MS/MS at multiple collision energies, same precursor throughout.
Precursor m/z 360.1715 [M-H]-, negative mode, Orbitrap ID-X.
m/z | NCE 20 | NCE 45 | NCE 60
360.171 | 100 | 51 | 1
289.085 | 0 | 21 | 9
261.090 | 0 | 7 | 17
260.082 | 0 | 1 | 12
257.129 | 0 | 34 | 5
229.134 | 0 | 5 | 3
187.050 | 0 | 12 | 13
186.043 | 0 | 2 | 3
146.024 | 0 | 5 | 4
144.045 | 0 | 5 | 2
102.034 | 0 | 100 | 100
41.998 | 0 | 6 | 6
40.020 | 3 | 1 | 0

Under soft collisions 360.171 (C22H22N3O2-) leads; under hard collisions 102.034 (C7H4N-) leads.
Annotated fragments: 289.085 C17H11N3O2-, 260.082 C16H10N3O-, 257.129 C15H17N2O2-, 187.050 C10H7N2O2-, 102.034 C7H4N-
MolecularFormula: C22H23N3O2
Annotated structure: CC(C)CCN1C(=O)CCc2cc(NC(=O)c3ccc(C#N)cc3)ccc21
